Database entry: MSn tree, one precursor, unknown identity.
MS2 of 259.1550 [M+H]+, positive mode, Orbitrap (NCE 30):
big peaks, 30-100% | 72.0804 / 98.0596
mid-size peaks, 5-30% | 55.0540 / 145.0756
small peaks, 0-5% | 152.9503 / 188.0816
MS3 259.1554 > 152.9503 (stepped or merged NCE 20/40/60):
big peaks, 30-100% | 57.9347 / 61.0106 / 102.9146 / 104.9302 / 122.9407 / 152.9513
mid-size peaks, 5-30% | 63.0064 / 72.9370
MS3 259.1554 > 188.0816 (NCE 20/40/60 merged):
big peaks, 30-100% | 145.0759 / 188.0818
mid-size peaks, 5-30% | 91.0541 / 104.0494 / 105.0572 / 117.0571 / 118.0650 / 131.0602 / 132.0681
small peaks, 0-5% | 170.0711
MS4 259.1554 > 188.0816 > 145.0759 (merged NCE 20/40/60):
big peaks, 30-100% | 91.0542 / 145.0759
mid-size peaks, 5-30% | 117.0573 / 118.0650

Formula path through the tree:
C14H19N4O+ -(C4H9N)-> C10H10N3O+ -(CHNO)-> C9H9N2+
Chemical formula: C14H18N4O
Structure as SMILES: O=C(NCCc1ccc2cn[nH]c2c1)N1CCCC1
